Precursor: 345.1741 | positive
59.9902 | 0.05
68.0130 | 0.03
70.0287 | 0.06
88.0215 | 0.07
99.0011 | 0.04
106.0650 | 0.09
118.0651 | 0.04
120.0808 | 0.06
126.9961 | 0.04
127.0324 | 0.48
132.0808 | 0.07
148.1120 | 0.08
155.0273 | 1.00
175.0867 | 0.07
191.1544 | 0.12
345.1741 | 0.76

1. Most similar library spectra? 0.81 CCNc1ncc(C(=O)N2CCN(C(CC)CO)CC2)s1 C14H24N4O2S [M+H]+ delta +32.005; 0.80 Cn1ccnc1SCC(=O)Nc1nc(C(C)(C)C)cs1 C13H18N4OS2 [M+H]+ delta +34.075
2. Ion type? [M+H]+
3. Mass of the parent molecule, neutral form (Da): 344.1671
4. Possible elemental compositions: C18H24N4OS (-0.8 ppm), C10H28N6O3S2 (+1.1 ppm), C10H26ClFN8S (-1.6 ppm); 26 CHNOPSFCl formulas within 5 ppm
5. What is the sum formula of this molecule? C18H24N4OS
6. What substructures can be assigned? amide; aniline nitrogen; benzene ring; piperazine; thiazole
7. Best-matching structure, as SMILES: CCNc1ncc(C(=O)N2CCN(c3ccccc3)CC2CC)s1
8. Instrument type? Orbitrap ID-X
9. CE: NCE 15/20/30/60 merged
